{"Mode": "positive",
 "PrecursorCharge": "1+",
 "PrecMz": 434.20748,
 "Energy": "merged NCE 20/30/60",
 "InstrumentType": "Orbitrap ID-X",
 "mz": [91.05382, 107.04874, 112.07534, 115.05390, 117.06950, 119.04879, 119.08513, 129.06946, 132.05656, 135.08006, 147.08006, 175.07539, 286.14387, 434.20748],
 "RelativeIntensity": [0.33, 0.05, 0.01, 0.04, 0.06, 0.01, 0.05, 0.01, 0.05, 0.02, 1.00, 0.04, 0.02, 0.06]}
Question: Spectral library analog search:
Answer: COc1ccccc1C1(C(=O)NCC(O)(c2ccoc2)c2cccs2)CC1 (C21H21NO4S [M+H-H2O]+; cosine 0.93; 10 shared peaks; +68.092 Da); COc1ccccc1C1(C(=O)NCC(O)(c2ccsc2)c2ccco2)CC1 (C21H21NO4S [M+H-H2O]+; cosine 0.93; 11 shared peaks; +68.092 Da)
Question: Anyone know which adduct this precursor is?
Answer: [M+H]+
Question: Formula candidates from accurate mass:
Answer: C25H27N3O4 (+0.1 ppm), C20H28ClN7O2 (+2.1 ppm), C15H33F2N5O3S2 (+2.1 ppm), C21H34F2NO2PS (-3.2 ppm); 65 CHNOPSFCl formulas within 5 ppm
Question: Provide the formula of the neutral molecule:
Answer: C25H27N3O4
Question: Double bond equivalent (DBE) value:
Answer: 14
Question: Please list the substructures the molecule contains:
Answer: amide, methoxy, benzene ring, piperidine
Question: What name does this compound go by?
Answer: 3-[5-(3-METHOXYPHENYL)-1,2,4-OXADIAZOL-3-YL]-1-[1-(4-METHOXYPHENYL)CYCLOPROPANECARBONYL]PIPERIDINE
Question: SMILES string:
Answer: c1cc(OC)ccc1C1(C(=O)N2CCCC(c3noc(-c4cccc(OC)c4)n3)C2)CC1
